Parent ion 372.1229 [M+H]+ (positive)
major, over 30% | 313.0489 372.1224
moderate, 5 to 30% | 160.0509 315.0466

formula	C18H18ClN5O2
smiles	CCCNC(=O)c1ccc(NC(=O)c2cncc3ncn(C)c23)cc1Cl
name	N-[3-chloro-4-(propylcarbamoyl)phenyl]-1-methyl-1H-imidazo[4,5-c]pyridine-7-carboxamide
instrument	Bruker timsTOF Pro 2
collision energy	20 eV
ccs	190.6
